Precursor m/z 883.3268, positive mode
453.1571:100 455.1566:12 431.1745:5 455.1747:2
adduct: [2M+Na]+
neutral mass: 430.1675
formula: C21H26N4O4S
instrument: Bruker timsTOF Pro 2
collision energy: stepped 20/40/60 eV
ccs: 284.2
